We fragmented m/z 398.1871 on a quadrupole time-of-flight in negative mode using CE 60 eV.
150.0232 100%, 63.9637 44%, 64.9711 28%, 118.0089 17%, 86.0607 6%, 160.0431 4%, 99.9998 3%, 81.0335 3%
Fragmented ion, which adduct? [M-H]-. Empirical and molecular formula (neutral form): C17H29N5O4S. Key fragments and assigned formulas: 160.0431 C6H10NO2S-, 150.0232 C4H8NO3S-, 86.0607 C4H8NO-, 64.9711 HO2S-, 63.9637 O2S-. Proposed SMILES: CC(C)Cn1cc(NC(=O)N2CCCC(S(=O)(=O)N3CCOCC3)C2)cn1. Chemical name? N-[1-(2-methylpropyl)-1H-pyrazol-4-yl]-3-(morpholine-4-sulfonyl)piperidine-1-carboxamide.
